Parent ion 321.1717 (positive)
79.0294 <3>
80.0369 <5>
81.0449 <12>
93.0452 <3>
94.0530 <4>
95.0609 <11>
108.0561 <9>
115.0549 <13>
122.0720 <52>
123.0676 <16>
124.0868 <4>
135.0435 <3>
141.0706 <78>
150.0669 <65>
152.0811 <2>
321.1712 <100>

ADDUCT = [M+H]+
FORMULA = C19H20N4O
FRAGMENTS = 150.0669 C7H8N3O+; 141.0706 C11H9+; 122.0720 C6H8N3+
SMILES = CN(Cc1ccc2ccccc2c1)C(=O)CN(C)c1cnccn1
INSTRUMENT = Bruker timsTOF Pro 2
COLLISION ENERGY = stepped 20/40/60 eV
CCS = 167.1
